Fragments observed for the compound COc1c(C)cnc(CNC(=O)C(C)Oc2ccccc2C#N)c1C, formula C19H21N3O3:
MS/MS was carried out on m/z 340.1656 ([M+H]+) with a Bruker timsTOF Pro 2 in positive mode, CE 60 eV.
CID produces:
tall:
165.103 [C9H13N2O+]	149.071 [C8H9N2O+]
medium:
164.107	162.092 [C10H12NO+]	151.089 [C8H11N2O+]	150.092 [C9H12NO+]	148.076 [C9H10NO+]	138.092 [C8H12NO+]	136.076 [C8H10NO+]	135.093 [C8H11N2+]	134.061 [C8H8NO+]	133.076 [C8H9N2+]	123.068 [C7H9NO+]	120.081 [C8H10N+]	93.070 [C7H9+]	91.054 [C7H7+]	77.039 [C6H5+]
short:
146.060 [C9H8NO+]	120.045 [C7H6NO+]	94.065 [C6H8N+]
CCS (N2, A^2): 178.5
